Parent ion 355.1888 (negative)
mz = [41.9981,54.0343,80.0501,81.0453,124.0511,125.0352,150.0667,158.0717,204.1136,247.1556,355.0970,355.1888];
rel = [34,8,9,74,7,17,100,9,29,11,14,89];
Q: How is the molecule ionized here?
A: [M-H]-
Q: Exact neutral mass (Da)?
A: 356.1961
Q: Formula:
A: C18H24N6O2
Q: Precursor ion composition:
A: C18H23N6O2-
Q: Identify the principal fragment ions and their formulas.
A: 247.1556 C13H19N4O-, 204.1136 C11H14N3O-, 150.0667 C7H8N3O-, 81.0453 C4H5N2-, 41.9981 CNO-
Q: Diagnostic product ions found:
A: 41.9981 = cyanate
Q: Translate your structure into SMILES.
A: Cc1cn[nH]c1C(=O)N1CCN(C(=O)c2[nH]ncc2C)C2CCCCC21
Q: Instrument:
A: Orbitrap ID-X
Q: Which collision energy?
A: stepped or merged NCE 20/30/60
